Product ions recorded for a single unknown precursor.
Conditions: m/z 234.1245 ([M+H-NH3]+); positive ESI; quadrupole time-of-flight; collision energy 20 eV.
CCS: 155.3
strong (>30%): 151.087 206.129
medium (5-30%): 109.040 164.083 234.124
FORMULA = C12H18N4O2
GROUPS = amide; pyrazole
SMILES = Cc1c(C(=O)NC2(C(N)=O)CC2)cnn1C(C)C
